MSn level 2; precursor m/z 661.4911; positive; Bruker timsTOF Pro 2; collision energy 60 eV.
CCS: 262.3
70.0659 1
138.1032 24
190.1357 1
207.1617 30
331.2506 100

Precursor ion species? [2M+H]+
What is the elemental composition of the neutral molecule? C19H30N4O
Annotated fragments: 331.2506 C19H31N4O+; 207.1617 C11H19N4+; 138.1032 C7H12N3+
Identify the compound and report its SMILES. O=C(C1CCCCCC1)N1CCCC1c1nnc2n1CCCCC2
